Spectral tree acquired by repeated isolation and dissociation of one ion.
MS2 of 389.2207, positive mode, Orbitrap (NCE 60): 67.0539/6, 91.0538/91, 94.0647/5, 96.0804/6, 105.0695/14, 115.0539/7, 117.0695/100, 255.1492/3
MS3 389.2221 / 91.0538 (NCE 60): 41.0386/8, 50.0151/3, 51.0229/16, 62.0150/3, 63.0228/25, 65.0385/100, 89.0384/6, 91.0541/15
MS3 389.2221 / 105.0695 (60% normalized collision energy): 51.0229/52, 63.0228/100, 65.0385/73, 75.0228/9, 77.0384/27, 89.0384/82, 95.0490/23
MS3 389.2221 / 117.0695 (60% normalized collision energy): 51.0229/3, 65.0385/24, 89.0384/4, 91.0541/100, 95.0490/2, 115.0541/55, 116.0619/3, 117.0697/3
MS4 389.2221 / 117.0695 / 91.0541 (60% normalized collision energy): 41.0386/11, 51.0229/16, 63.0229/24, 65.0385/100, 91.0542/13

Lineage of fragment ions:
C25H29N2O2+, minus C18H22N2O2 gives C7H7+
C25H29N2O2+, minus C17H20N2O2 gives C8H9+
C25H29N2O2+, minus C16H20N2O2 gives C9H9+, minus C2H2 gives C7H7+
How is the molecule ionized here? [M+H]+. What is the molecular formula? C25H28N2O2. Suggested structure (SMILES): c1ccc(CC2COC(C3(C4=NC(Cc5ccccc5)CO4)CCCC3)=N2)cc1.
